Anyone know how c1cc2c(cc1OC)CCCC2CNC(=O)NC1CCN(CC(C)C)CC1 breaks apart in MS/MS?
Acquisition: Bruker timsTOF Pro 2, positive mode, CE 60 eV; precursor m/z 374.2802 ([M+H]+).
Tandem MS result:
84.082 [68] <C5H10N+>; 98.097 [16] <C6H12N+>; 110.097 [13] <C7H12N+>; 121.065 [13] <C8H9O+>; 125.121 [11] <C8H15N+>; 127.088 [12] <C6H11N2O+>; 140.145 [100] <C9H18N+>; 146.073 [17]; 147.081 [15] <C10H11O+>; 160.089 [34]; 175.112 [48] <C12H15O+>; 183.150 [20] <C10H19N2O+>
